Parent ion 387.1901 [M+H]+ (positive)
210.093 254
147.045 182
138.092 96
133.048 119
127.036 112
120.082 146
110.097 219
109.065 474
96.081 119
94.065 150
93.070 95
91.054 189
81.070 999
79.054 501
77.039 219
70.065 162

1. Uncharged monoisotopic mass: 386.1817
2. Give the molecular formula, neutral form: C19H25F3N2O3
3. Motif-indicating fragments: 77.039 = phenyl
4. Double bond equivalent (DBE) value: 7
5. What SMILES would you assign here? CN(CC(O)COc1ccccc1C(F)(F)F)C(=O)C1CC12CCNCC2
6. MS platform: Bruker timsTOF Pro 2
7. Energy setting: 60 eV
8. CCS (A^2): 188.7
